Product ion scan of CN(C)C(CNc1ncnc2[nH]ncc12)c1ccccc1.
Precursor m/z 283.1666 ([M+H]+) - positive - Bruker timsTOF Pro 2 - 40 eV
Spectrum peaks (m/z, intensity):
peak_mz,int,ion
91.055,0.05,C7H7+
103.055,0.20,C8H7+
118.066,0.05,C8H8N+
119.036,0.11,C5H3N4+
119.073,0.07,C8H9N+
120.081,0.39,C8H10N+
128.050,0.03,C9H6N+
136.062,0.08,C5H6N5+
155.061,0.07,
160.062,0.03,C7H6N5+
166.066,0.03,
181.074,0.05,
182.074,0.07,
194.073,0.04,
208.077,0.04,
209.083,0.43,
210.090,0.06,
211.099,0.22,
221.083,0.17,C13H9N4+
238.110,1.00,C13H12N5+
Ion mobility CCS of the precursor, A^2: 166.0
